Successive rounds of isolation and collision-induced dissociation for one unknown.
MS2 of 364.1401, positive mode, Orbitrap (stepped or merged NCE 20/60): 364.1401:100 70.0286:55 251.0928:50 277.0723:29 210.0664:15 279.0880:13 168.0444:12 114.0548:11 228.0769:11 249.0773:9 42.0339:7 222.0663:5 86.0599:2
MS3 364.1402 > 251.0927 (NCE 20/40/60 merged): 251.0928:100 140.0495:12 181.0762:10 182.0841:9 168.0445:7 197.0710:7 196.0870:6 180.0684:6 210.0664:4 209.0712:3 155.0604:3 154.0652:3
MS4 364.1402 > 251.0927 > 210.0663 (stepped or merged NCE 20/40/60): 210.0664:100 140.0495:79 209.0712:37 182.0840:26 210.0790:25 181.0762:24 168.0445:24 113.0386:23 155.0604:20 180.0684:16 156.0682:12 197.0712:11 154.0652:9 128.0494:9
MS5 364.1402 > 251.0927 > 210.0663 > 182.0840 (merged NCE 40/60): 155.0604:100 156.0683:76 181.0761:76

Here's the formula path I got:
C19H18N5O3+ -(C5H7NO2)-> C14H11N4O+ -(C2H3N)-> C12H8N3O+
adduct: [M+H]+
formula: C19H17N5O3
smiles: Nc1nc2cc(-c3ccc4ncc(C(=O)N5CCOCC5)n4c3)ccc2o1
name: Serabelisib
